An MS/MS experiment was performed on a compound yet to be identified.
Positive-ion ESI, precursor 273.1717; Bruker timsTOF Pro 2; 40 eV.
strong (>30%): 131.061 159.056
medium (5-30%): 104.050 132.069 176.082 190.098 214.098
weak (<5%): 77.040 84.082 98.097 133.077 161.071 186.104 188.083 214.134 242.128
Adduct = [M+H]+
Neutral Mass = 272.1637
Precursor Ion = C15H21N4O+
Fragments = 159.056 C9H7N2O+, 132.069 C8H8N2+, 131.061 C8H7N2+
Formula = C15H20N4O
Rdbe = 8
Groups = amide; primary amine; pyridine; imidazole
Smiles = Cc1cn2ccc(C(=O)N(C)C3(CN)CCC3)cc2n1
